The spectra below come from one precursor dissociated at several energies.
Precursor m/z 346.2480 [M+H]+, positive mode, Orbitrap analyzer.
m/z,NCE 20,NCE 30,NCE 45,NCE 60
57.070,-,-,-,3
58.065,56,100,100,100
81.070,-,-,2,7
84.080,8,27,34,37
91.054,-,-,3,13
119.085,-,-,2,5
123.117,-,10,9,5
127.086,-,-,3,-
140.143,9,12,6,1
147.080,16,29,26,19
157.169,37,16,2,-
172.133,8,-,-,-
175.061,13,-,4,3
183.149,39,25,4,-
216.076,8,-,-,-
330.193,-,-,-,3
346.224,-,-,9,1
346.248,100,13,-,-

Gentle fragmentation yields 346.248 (C20H32N3O2+) as the main ion, while stronger fragmentation makes 58.065 (C3H8N+) the main ion.
Give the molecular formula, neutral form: C20H31N3O2. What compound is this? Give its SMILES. CC1(C)CC(NC(=O)NC2CCCOc3ccccc32)CC(C)(C)N1.
